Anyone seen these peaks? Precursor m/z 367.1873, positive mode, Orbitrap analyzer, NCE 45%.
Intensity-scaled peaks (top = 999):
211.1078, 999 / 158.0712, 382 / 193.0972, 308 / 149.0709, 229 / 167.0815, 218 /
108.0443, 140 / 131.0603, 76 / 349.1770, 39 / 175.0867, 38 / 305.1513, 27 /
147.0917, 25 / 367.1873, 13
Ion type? [M+H]+
Write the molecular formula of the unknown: C19H22N6O2
Which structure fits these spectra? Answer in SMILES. CC1Cc2c(C(=O)NCc3cccnc3-n3ccnc3)nn(C)c2C(C)O1
